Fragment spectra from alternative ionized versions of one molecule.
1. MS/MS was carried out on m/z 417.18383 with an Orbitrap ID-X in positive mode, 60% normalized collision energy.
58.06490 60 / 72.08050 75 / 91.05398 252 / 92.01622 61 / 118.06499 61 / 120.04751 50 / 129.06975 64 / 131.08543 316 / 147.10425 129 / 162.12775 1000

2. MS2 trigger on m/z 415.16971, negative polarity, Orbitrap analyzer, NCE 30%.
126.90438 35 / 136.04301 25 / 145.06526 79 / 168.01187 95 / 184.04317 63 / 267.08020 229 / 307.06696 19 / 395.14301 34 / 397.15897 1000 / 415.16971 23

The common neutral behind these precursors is 416.1766 from 417.18383 as [M+H]+; 416.1770 from 415.16971 as [M-H]-.
{"formula": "C22H28N2O4S", "fragments": "from the [M-H]- precursor, 397.15897 C22H25N2O3S-, 267.08020 C12H15N2O3S-, 184.04317 C8H10NO2S-, 168.01187 C7H6NO2S-, 145.06526 C10H9O-", "name": "N-{[4-(diethylsulfamoyl)phenyl]methyl}-2-hydroxy-1,2,3,4-tetrahydronaphthalene-2-carboxamide", "smiles": "CCN(CC)S(=O)(=O)c1ccc(CNC(=O)C2(O)CCc3ccccc3C2)cc1"}
